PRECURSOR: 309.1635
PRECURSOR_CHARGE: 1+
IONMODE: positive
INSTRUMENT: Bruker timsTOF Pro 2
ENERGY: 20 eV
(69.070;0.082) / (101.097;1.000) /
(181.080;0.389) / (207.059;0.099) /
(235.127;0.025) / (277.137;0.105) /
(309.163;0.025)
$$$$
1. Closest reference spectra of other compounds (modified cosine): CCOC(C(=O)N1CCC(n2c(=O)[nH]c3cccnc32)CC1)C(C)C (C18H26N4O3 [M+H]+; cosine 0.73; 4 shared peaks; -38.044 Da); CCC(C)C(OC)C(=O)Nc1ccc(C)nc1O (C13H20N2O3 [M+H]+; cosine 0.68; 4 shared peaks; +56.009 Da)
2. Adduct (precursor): [M+H]+
3. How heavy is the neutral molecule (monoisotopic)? 308.1558
4. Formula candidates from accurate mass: C14H18F2N6 (+0.4 ppm), C24H20 (-0.9 ppm), C16H24N2O2S (+1.2 ppm), C13H23ClF2N4 (-5.5 ppm), C13H26Cl2N4 (+9.0 ppm); 28 CHNOPSFCl formulas within 10 ppm
5. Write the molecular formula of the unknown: C16H24N2O2S
6. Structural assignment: C(C)C(C)C(OC)C(=O)Nc1cc(C(C)(C)C)sc1C#N
